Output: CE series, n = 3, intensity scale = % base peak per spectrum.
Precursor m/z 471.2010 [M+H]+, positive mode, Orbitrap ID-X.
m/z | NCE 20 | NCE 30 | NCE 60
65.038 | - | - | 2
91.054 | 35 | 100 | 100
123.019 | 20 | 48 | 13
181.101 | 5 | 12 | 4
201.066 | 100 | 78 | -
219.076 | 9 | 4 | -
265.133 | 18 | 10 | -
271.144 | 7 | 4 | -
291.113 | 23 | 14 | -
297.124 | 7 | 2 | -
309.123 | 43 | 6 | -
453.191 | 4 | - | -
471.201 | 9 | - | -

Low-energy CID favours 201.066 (C11H9N2O2+), whereas high-energy CID favours 91.054 (C7H7+).
{"fragments": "291.113 C18H15N2O2+; 265.133 C17H17N2O+; 201.066 C11H9N2O2+; 91.054 C7H7+", "formula": "C27H26N4O4", "smiles": "COc1ccc(NC(C)=O)cc1NC(=O)c1cn(Cc2ccccc2)nc1OCc1ccccc1"}
